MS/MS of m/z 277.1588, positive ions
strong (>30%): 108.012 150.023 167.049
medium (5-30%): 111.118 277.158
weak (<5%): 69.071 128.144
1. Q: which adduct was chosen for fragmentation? [M+H]+
2. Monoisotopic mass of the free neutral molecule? 276.1508
3. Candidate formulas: C12H24N2O3S (+2.8 ppm), C17H21FO2 (-3.7 ppm), C13H17FN6 (+6.0 ppm), C14H22F2O3 (-7.9 ppm), C13H25O4P (+9.0 ppm); 13 CHNOPSFCl formulas within 10 ppm
4. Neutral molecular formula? C12H24N2O3S
5. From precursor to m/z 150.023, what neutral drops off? C8H17N
6. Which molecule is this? N-cyclooctyl-3-methanesulfonamidopropanamide
7. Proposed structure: C1CCCCCC(NC(=O)CCNS(C)(=O)=O)C1
8. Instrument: Bruker timsTOF Pro 2
9. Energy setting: 20/40/60 eV combined
10. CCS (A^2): 168.9
